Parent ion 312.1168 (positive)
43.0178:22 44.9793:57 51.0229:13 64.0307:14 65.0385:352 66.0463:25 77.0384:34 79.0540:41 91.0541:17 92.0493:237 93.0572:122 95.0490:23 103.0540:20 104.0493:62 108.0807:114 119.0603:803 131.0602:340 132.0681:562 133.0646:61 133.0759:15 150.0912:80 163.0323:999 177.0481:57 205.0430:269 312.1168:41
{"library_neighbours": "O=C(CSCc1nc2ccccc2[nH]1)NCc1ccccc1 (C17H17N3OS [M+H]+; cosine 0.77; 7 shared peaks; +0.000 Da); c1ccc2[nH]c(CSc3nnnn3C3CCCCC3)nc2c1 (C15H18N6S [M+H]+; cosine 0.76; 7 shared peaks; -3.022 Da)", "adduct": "[M+H]+", "candidate_formulas": "C17H17N3OS (+0.9 ppm), C12H12F3N7 (-3.6 ppm), C11H20Cl2FN5 (+5.0 ppm); 20 CHNOPSFCl formulas within 5 ppm", "formula": "C17H17N3OS", "fragments": "205.0430 C10H9N2OS+; 163.0323 C8H7N2S+; 132.0681 C8H8N2+; 131.0602 C8H7N2+; 119.0603 C7H7N2+", "smiles": "[nH]1c(CSCC(=O)Nc2ccc(C)cc2)nc2ccccc12", "instrument": "Orbitrap ID-X, MSn scans merged into one pseudo-MS2", "collision_energy": "stepped or merged NCE 20/30/40/60"}
